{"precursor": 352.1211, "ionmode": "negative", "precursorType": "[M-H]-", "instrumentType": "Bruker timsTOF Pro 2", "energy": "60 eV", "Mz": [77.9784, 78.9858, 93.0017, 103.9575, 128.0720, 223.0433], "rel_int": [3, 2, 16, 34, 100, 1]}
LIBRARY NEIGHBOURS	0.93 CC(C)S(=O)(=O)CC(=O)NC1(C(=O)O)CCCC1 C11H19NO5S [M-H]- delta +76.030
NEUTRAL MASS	353.1297
FORMULA	C17H23NO5S
SMILES	C1CN(C(=O)CS(=O)(=O)CCCc2ccccc2)CC1(C)C(=O)O
